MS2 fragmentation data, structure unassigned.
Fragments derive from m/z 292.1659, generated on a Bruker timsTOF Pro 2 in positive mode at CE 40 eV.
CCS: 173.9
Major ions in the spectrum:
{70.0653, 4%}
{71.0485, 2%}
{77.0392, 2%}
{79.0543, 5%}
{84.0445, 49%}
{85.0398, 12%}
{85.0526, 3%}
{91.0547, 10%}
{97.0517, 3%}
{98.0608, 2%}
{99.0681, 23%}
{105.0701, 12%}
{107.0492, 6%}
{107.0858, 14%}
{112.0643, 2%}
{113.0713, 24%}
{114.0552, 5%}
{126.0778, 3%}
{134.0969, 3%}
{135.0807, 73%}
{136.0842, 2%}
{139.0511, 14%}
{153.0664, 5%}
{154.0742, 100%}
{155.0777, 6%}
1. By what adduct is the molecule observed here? [M+H]+
2. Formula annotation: C15H21N3O3
3. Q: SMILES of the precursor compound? C(N)(=O)N1CCC(NC(=O)COc2ccc(CC)cc2)C1
